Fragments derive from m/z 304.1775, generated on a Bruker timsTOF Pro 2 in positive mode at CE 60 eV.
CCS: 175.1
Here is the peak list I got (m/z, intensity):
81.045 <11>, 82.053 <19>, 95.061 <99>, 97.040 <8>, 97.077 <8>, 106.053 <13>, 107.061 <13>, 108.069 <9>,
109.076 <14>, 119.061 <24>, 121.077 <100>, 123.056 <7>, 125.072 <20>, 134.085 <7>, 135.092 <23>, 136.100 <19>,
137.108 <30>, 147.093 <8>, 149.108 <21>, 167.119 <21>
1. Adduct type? [M+H]+
2. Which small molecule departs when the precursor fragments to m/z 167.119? C6H7N3O
3. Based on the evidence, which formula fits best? C15H21N5O2
4. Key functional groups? amide; imidazole; pyrazole
5. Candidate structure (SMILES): CCn1ccnc1C1OCCC1C(=O)NC(C)c1cn[nH]c1
